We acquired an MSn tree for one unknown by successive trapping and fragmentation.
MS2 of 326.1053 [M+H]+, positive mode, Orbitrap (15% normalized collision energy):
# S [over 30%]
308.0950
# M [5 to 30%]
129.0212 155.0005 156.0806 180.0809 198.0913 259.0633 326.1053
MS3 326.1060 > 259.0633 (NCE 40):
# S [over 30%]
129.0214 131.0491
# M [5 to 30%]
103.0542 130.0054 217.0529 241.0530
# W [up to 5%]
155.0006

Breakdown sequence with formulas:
C18H17ClN3O+ -(C4H5N)-> C14H12ClN2O+
What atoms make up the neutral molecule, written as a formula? C18H16ClN3O
SMILES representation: O=C(CC(c1ccccc1)n1cccc1)Nc1ccc(Cl)cn1
